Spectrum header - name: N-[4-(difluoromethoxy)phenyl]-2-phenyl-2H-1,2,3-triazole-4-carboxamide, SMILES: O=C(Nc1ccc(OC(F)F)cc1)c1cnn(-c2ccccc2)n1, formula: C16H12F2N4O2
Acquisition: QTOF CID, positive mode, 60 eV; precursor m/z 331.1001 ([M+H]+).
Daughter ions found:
strong (>30%): 77.039 [C6H5+] 89.039 116.050 117.045 172.051
medium (5-30%): 65.039 [C5H5+] 75.023 [C6H3+] 90.034 [C6H4N+] 95.029 [C6H4F+]
weak (<5%): 63.023 [C5H3+] 74.015 92.026 104.050 108.045
